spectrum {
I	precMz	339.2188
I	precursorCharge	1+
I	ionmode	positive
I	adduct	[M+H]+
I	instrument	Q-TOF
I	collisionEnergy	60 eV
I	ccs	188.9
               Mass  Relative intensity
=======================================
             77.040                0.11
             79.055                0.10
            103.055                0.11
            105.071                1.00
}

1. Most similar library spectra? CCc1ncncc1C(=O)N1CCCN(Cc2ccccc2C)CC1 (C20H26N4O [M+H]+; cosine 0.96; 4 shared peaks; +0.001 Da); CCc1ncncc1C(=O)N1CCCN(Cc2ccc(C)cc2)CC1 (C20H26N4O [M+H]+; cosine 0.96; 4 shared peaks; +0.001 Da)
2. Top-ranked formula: C20H26N4O
3. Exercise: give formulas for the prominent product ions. 105.071 C8H9+; 103.055 C8H7+; 79.055 C6H7+; 77.040 C6H5+
4. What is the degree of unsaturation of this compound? 10
5. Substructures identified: amide, tertiary amine, benzene ring, piperidine, pyrimidine
6. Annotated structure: Cc1cccc(CN2CCCCC2C(=O)NCc2ccnc(C)n2)c1
